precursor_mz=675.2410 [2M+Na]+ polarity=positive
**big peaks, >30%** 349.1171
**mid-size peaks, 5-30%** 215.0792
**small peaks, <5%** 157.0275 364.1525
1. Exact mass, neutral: 326.1267
2. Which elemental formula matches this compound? C18H18N2O4
3. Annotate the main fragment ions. 215.0792 C10H12N2NaO2+
4. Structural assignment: Cc1ccc(C(=O)NCc2cccc(N3CCOC3=O)c2)c(O)c1
5. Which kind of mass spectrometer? Bruker timsTOF Pro 2
6. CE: 20/40/60 eV combined
7. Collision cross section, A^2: 245.7
